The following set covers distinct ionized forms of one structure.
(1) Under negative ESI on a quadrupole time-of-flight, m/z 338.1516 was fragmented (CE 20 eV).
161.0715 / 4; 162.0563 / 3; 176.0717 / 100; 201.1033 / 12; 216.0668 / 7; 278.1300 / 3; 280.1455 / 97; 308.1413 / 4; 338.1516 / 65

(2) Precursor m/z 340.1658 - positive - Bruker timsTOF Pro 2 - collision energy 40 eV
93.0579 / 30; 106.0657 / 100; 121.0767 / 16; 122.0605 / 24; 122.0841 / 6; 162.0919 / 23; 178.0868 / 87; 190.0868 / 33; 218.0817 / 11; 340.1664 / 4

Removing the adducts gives 339.1589 from 338.1516 as [M-H]-; 339.1585 from 340.1658 as [M+H]+.
{"formula": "C19H21N3O3", "fragments": "from the [M-H]- precursor, 308.1413 C18H18N3O2-; 280.1455 C17H18N3O-; 216.0668 C12H10NO3-; 201.1033 C12H13N2O-; 176.0717 C10H10NO2-", "smiles": "CC(NC(=O)COc1cccc(N2CCCC2=O)c1)c1ccncc1"}
